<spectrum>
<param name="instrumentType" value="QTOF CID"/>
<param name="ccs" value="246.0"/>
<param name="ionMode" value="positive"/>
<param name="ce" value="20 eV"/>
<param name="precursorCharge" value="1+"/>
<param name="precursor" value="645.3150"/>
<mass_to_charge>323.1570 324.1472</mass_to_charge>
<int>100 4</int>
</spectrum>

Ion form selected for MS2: [2M+H]+
Identify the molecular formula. C17H18N6O
What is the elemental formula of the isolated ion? C34H37N12O2+
Q: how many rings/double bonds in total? 12
